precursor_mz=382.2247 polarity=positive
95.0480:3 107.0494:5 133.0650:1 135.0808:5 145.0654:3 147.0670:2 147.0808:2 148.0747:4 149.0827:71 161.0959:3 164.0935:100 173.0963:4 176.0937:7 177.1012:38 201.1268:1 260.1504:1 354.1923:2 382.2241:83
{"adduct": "[M+H]+", "formula": "C21H27N5O2", "groups": "benzene ring", "smiles": "CCOc1ccc(C2(CNc3ccc4nnc(CC)n4n3)CCOCC2)cc1", "instrument": "Bruker timsTOF Pro 2", "collision_energy": "40 eV", "ccs": "198.2"}
